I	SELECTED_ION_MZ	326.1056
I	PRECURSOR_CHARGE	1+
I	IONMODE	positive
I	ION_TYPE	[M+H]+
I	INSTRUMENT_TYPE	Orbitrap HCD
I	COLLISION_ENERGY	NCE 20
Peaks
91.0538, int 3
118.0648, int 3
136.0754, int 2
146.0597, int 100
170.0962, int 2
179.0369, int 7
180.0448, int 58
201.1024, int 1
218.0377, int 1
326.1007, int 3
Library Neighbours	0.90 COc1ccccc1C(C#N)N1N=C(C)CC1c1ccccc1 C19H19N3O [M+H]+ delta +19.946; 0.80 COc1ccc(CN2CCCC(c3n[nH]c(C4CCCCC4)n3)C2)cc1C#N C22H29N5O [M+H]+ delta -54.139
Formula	C18H16ClN3O
Diagnostic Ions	91.0538 = benzyl/tropylium
Smiles	COc1ccccc1C(C#N)N1CCC(c2ccc(Cl)cc2)=N1
